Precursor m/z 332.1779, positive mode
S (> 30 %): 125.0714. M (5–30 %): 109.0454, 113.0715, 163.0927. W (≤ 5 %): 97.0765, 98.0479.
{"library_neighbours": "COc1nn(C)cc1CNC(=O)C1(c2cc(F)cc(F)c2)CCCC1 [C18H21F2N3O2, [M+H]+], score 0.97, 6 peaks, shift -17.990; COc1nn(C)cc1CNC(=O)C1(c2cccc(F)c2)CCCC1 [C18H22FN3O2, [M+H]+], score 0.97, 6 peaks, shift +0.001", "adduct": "[M+H]+", "candidate_formulas": "C11H22FN9S (+1.0 ppm), C10H24ClF2N7O (+2.2 ppm), C18H22FN3O2 (+3.1 ppm), C18H25N3OS (-3.7 ppm), C10H27ClFN7S (-4.5 ppm); 36 CHNOPSFCl formulas within 10 ppm", "formula": "C18H22FN3O2", "precursor_ion": "C18H23FN3O2+", "smiles": "COc1nn(C)cc1CNC(=O)C1(c2ccc(F)cc2)CCCC1", "instrument": "Bruker timsTOF Pro 2", "collision_energy": "40 eV", "ccs": "177.9"}
